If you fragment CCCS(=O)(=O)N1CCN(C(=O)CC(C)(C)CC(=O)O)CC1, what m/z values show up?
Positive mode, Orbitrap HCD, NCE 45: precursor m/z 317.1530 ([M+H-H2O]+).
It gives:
{"productMz": [193.1005, 83.0487, 289.1589, 69.0695, 113.0705, 86.0835, 79.0208, 157.0109, 87.0913, 85.0757, 55.0540],
 "ab": [100, 64, 44, 44, 34, 24, 21, 15, 15, 11, 10],
 "label": ["C7H17N2O2S+", "C5H7O+", "C13H25N2O3S+", "C5H9+", "C5H9N2O+", "C4H10N2+", "C2H7OS+", "", "C4H11N2+", "C4H9N2+", "C4H7+"]}
